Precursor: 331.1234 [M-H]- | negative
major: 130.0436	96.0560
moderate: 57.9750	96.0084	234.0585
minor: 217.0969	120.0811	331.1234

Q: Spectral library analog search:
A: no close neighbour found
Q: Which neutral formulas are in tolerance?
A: C16H20N4O2S (-0.1 ppm), C17H26Cl2O2 (-0.9 ppm), C9H20N10S2 (-2.1 ppm); 32 CHNOPSFCl formulas within 5 ppm
Q: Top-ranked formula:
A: C16H20N4O2S
Q: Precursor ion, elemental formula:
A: C16H19N4O2S-
Q: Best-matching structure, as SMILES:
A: CC(C)=NNC1=NC(=O)C(CC(=O)Nc2cc(C)cc(C)c2)S1
Q: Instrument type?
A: Orbitrap ID-X
Q: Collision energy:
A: 30% (normalized)
